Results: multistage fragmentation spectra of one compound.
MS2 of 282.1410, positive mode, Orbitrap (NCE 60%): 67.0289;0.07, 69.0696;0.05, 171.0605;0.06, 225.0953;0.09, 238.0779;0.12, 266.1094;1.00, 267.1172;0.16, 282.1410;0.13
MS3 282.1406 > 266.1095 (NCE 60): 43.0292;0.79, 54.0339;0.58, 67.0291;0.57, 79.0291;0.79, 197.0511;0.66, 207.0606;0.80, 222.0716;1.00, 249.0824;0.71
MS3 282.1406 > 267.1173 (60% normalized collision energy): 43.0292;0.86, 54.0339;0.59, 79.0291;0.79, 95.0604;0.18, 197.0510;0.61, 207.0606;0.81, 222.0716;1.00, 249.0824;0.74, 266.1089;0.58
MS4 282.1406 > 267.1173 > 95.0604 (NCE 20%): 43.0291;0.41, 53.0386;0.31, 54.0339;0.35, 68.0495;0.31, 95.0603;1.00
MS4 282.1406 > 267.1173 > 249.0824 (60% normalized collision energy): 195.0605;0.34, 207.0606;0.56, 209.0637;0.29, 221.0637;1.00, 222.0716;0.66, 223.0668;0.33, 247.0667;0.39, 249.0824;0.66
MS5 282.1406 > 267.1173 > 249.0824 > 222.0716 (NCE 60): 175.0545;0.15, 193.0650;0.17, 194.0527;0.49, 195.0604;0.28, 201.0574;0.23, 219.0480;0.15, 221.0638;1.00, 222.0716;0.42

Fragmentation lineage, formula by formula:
C17H17FN3+ -(CH4)-> C16H13FN3+
C17H17FN3+ -(CH3)-> C16H14FN3+ -(H4N)-> C16H10FN2+ -(CHN)-> C15H9FN+
{"adduct": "[M+H]+", "formula": "C17H16FN3", "smiles": "CC(C)c1cc(-c2ccc(F)c3ccccc23)nc(N)n1"}
